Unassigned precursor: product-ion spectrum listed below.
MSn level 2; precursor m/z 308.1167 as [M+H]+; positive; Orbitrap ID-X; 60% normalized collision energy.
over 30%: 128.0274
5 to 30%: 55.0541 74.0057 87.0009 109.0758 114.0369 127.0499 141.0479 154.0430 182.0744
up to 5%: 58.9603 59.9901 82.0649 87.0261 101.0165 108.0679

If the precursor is [M+H]+, then M = 308.1167 - 1.0073 = 307.1094 Da.
We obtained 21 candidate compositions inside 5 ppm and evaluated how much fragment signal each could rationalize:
C8H18ClN9S -0.1 ppm, 92%
C10H15F2N5O4 +0.7 ppm, 74%
C13H17N5O2S -2.8 ppm, 99%
C7H16F3N5O5 -3.0 ppm, 61%
C8H20F2N3O5P -4.7 ppm, 59%
Of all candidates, C13H17N5O2S explains the product ions best (-2.8 ppm, RDBE 8).
Reading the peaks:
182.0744 C8H12N3S+, loss of C5H6N2O2
154.0430 C6H8N3S+, loss of C7H10N2O2
141.0479 C6H9N2S+, loss of C7H9N3O2
128.0274 C4H6N3S+, loss of C9H12N2O2
127.0499 C5H7N2O2+, loss of C8H11N3S
109.0758 C6H9N2+, loss of C7H9N3O2S
108.0679 C6H8N2+, loss of C7H10N3O2S
87.0009 C2H3N2S+, loss of C11H15N3O2
55.0541 C4H7+, loss of C9H11N5O2S
Fragment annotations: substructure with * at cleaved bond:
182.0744 *C1CCN(c2nc(C)ns2)CC1
127.0499 *Oc1ncc(OC)cn1
87.0009 *c1nsc(*)n1
So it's COc1cnc(OC2CCN(c3nc(C)ns3)CC2)nc1, which fits C13H17N5O2S.
